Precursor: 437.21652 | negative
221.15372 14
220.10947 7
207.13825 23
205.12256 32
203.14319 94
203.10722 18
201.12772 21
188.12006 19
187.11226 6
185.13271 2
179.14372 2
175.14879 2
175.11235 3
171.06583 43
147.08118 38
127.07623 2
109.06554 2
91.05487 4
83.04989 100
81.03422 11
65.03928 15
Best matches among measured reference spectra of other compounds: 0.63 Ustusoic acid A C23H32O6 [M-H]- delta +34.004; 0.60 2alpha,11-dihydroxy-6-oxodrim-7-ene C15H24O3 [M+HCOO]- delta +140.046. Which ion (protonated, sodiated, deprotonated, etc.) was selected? [M-H]-. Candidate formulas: C17H32F2N6O3S (+3.0 ppm), C23H34O8 (-3.6 ppm), C14H31ClN10O4 (+4.5 ppm); 61 CHNOPSFCl formulas within 5 ppm. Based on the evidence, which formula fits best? C23H34O8. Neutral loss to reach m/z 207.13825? C10H14O6. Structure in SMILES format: CC(O)C(O)C=CC=CC(=O)OC1C=C(C(=O)O)C(O)(CO)C2(C)CCCC(C)(C)C12. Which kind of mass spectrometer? Orbitrap ID-X. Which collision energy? 60% (normalized).
